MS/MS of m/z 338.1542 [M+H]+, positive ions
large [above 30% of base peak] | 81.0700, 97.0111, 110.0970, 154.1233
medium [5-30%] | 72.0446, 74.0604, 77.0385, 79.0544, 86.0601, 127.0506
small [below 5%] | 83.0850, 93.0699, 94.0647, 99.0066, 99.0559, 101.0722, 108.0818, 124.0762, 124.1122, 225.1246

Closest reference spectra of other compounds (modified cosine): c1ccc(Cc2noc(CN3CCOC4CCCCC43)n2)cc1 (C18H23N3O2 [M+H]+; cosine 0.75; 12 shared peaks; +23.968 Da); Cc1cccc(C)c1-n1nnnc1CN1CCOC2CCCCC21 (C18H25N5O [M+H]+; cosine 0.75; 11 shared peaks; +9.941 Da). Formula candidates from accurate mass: C16H20F5NO (+1.2 ppm), C16H23N3O3S (+2.7 ppm), C14H25F2N3S2 (+3.3 ppm), C16H23F4NS (-5.4 ppm), C18H24ClNO3 (+7.3 ppm); 47 CHNOPSFCl formulas within 10 ppm. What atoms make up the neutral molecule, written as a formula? C16H23N3O3S. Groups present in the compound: amide, imide, tertiary amine, urea, morpholine, thiophene. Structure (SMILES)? C(NC(=O)NC(=O)CN1CCOC2CCCCC21)c1cccs1. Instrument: Bruker timsTOF Pro 2. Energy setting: 60 eV. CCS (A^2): 182.8.
